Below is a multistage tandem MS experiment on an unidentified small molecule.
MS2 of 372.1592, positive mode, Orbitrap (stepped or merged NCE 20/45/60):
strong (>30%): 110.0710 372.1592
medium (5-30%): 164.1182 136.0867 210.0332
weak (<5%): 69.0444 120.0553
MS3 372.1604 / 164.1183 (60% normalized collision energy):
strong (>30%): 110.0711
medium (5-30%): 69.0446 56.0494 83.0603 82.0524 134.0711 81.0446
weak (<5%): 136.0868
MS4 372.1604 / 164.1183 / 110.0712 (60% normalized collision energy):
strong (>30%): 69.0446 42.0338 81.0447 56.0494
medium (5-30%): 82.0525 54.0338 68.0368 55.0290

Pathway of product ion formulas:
C17H22N7OS+, minus C8H8N4OS gives C9H14N3+, minus C4H6 gives C5H8N3+
{"adduct": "[M+H]+", "formula": "C17H21N7OS", "smiles": "Cn1cc(-c2nc(C(=O)NC3CCN(c4nccn4C)CC3)cs2)cn1"}
